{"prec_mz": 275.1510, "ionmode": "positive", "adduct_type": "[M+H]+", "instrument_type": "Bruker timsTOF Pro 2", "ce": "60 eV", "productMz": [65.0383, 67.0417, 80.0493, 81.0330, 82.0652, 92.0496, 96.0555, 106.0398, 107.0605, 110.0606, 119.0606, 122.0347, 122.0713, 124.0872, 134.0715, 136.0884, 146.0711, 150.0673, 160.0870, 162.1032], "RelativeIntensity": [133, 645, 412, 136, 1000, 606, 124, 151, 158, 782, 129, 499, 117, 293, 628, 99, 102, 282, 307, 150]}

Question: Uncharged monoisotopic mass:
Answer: 274.1430
Question: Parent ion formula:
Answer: C14H19N4O2+
Question: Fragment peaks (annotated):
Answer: 160.0870 C9H10N3+; 134.0715 C7H8N3+; 122.0347 C5H4N3O+; 110.0606 C6H8NO+; 92.0496 C6H6N+; 82.0652 C5H8N+; 80.0493 C5H6N+; 67.0417 C4H5N+
Question: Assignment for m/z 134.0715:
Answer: C7H8N3+
Question: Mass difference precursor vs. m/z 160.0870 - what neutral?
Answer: C5H9NO2
Question: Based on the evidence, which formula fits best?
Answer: C14H18N4O2
Question: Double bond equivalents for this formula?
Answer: 8
Question: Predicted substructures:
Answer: amide, piperidine, pyrrolidine, pyrazole
Question: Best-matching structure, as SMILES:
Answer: CC(=O)N1CC2CC2(C(=O)Nc2cc3n(n2)CCC3)C1
Question: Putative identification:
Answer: 3-acetyl-N-{4H,5H,6H-pyrrolo[1,2-b]pyrazol-2-yl}-3-azabicyclo[3.1.0]hexane-1-carboxamide
